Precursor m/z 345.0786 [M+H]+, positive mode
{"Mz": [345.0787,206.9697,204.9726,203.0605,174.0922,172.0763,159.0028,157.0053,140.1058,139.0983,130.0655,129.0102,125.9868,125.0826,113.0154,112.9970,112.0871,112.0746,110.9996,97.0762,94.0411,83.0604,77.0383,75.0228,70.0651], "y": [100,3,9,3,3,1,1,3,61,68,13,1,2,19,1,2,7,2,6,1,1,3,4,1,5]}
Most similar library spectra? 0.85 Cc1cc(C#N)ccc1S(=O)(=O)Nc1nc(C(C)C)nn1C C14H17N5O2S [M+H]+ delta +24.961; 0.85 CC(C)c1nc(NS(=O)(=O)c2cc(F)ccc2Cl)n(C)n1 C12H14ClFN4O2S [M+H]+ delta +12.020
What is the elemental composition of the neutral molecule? C13H17ClN4O3S
Formula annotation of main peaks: 204.9726 C7H6ClO3S+; 139.0983 C6H11N4+; 125.0826 C5H9N4+; 112.0871 C5H10N3+; 110.9996 C6H4Cl+; 77.0383 C6H5+
Compute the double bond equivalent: 7
Tentative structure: COc1cc(Cl)ccc1S(=O)(=O)Nc1nc(C(C)C)nn1C
Any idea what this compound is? 4-chloro-2-methoxy-N-[1-methyl-3-(propan-2-yl)-1H-1,2,4-triazol-5-yl]benzene-1-sulfonamide
Instrument: Bruker timsTOF Pro 2
CE: 20/40/60 eV combined
Collision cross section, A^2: 176.5
